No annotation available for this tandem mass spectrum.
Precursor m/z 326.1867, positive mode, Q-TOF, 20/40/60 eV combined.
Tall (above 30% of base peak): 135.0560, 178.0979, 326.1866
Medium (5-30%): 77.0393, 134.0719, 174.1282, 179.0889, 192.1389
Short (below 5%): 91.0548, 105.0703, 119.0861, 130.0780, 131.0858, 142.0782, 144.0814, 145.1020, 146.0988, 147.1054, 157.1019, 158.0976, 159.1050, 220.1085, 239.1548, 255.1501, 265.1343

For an [M+H]+ ion, the uncharged species has mass 326.1867 - 1.0073 = 325.1794 Da.
Accurate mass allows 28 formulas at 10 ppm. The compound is C19H23N3O2 (+1.2 ppm, 10 rings plus double bonds).
Fragment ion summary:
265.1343 C17H17N2O+, loss of C2H7NO
192.1389 C12H18NO+, loss of C7H6N2O
178.0979 C9H12N3O+, loss of C10H12O
174.1282 C12H16N+, loss of C7H8N2O2
135.0560 C7H7N2O+, loss of C12H17NO
134.0719 C7H8N3+, loss of C12H16O2
77.0393 C6H5+, loss of C13H19N3O2; phenyl
These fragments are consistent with 4-{1H,4H,5H,6H-cyclopenta[c]pyrazole-3-carbonyl}-2-(2,4-dimethylphenyl)morpholine, C19H23N3O2 (Cc1ccc(C2CN(C(=O)c3n[nH]c4c3CCC4)CCO2)c(C)c1).
